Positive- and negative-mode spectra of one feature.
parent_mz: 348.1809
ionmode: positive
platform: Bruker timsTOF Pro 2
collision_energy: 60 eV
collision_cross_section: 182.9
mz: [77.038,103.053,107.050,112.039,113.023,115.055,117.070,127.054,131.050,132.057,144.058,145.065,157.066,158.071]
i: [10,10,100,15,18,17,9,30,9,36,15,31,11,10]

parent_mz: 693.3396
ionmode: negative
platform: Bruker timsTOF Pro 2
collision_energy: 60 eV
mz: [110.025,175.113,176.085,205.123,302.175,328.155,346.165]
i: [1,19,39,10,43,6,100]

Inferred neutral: 347.1736 from 348.1809 as [M+H]+, 347.1734 from 693.3396 as [2M-H]-
{"formula": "C19H25NO5", "fragments": "from the [2M-H]- precursor, 346.165 C19H24NO5-; 302.175 C18H24NO3-; 205.123 C13H17O2-; 176.085 C11H12O2-; 175.113 C12H15O-", "smiles": "CCOc1ccc(C2(CNC(=O)C3CC3C(=O)O)CCOCC2)cc1"}
